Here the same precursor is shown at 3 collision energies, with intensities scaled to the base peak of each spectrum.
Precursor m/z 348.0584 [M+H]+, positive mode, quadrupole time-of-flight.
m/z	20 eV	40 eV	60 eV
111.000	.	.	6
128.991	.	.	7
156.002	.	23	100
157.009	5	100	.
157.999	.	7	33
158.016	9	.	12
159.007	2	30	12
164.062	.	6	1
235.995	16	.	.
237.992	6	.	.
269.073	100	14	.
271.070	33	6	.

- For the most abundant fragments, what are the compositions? 235.995 C8H8ClFNO2S+; 158.016 C7H6ClFN+; 156.002 C7H4ClFN+
- What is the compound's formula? C13H15ClFN3O3S
- Structure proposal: CCCc1nc(CN(c2ccc(Cl)cc2F)S(C)(=O)=O)no1
